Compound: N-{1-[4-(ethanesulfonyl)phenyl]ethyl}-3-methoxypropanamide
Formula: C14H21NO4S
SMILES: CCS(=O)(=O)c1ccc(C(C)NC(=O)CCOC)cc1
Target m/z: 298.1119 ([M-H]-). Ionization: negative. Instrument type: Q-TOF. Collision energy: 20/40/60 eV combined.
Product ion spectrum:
peaks <- data.frame(mass = c(120.0462, 169.0329, 174.0554, 206.0820, 254.0495, 266.0871, 283.0894, 298.1121),
  rel = c(11, 17, 11, 77, 17, 25, 24, 100),
  ion = c(NA, "C8H9O2S-", NA, NA, "C11H12NO4S-", "C13H16NO3S-", "C13H17NO4S-", "C14H20NO4S-"))
